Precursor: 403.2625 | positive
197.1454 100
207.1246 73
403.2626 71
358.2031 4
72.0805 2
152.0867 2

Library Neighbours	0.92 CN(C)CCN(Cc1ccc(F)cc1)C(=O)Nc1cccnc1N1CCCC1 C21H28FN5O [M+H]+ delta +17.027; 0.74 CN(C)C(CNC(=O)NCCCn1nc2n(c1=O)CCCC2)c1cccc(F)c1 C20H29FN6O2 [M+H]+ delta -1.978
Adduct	[M+H]+
Formula	C21H31FN6O
Smiles	CN(C)CCN(Cc1ccc(F)cc1)C(=O)NCCc1nnc2n1CCCCC2
Instrument	Bruker timsTOF Pro 2
Collision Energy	20 eV
Ccs	191.0
